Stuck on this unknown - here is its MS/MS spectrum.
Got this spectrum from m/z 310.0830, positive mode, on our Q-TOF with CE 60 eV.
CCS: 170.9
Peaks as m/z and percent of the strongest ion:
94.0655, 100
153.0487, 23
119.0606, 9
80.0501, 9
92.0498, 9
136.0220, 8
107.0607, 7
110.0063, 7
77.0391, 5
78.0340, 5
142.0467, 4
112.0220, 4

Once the [M+H]+ adduct is accounted for, M = 310.0830 - 1.0073 = 309.0757 Da.
Accurate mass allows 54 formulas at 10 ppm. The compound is C14H13F2N3OS (+3.2 ppm, 9 rings plus double bonds).
Taking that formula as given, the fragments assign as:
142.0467 C7H6F2N+, loss of C7H8N2OS
136.0220 C7H6NS+, loss of C7H8F2N2O
110.0063 C5H4NS+, loss of C9H10F2N2O
107.0607 C6H7N2+, loss of C8H7F2NOS
92.0498 C6H6N+, loss of C8H8F2N2OS
78.0340 C5H4N+, loss of C9H10F2N2OS
77.0391 C6H5+, loss of C8H9F2N3OS; phenyl
These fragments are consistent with N-(3,4-difluorophenyl)-2-[(4,6-dimethylpyrimidin-2-yl)sulfanyl]acetamide, C14H13F2N3OS (Cc1cc(C)nc(SCC(=O)Nc2ccc(F)c(F)c2)n1).
